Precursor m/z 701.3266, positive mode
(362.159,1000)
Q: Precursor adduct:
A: [2M+Na]+
Q: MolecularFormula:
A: C17H25NO6
Q: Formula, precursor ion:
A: C34H50N2NaO12+
Q: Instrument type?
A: Bruker timsTOF Pro 2
Q: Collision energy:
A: 40 eV
Q: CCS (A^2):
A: 252.4
